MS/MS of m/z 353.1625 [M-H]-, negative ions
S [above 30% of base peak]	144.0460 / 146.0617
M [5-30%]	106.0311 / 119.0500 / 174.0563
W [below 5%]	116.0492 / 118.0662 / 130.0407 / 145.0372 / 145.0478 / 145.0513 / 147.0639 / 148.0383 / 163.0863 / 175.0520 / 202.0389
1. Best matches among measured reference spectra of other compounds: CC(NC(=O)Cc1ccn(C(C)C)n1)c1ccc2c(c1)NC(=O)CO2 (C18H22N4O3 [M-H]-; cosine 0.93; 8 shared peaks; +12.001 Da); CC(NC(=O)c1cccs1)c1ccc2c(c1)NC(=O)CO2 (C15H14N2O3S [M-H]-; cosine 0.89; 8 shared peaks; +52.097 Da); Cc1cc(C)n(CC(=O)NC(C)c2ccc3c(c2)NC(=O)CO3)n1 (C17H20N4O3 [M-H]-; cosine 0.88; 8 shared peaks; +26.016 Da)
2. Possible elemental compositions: C19H22N4O3 (+1.7 ppm), C15H30O7S (-4.1 ppm), C14H31ClN4S2 (+5.4 ppm), C19H25ClF2N2 (+6.6 ppm); 54 CHNOPSFCl formulas within 10 ppm
3. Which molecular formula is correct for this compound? C19H22N4O3
4. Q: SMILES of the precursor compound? Cc1ccc(CN(C)C(=O)NC(C)c2ccc3c(c2)NC(=O)CO3)nc1
5. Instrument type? Bruker timsTOF Pro 2
6. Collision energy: 60 eV
7. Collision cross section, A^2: 181.7
